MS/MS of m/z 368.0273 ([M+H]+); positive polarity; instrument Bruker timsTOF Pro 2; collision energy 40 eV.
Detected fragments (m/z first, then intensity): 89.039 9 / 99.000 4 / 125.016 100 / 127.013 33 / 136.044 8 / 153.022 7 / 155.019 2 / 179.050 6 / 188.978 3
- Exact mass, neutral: 367.0194
- Formula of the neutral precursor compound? C15H11ClFN3O3S
- Main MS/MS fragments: 89.039 C7H5+
- Note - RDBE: 11
- Detected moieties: sulfonamide, benzene ring, aryl fluoride, aryl chloride
- Putative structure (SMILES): Cc1ccc(S(=O)(=O)Nc2nnc(-c3ccc(F)cc3)o2)cc1Cl
- Name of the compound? 3-chloro-N-[5-(4-fluorophenyl)-1,3,4-oxadiazol-2-yl]-4-methylbenzene-1-sulfonamide
